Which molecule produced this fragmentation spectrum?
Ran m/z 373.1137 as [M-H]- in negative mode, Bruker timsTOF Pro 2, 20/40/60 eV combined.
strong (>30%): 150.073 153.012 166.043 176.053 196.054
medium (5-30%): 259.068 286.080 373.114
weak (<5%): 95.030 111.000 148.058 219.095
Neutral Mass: 374.1197
Precursor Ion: C20H19ClFN2O2-
Fragments: 196.054 C10H11ClNO-; 176.053 C10H7FNO-; 166.043 C9H9ClN-; 150.073 C9H9FN-; 148.058 C9H7FN-
Formula: C20H20ClFN2O2
Rdbe: 11
Groups: urea, benzene ring, morpholine, aryl fluoride, aryl chloride
Smiles: O=C(NC1CC1c1cccc(F)c1)N1CCOC(c2ccc(Cl)cc2)C1
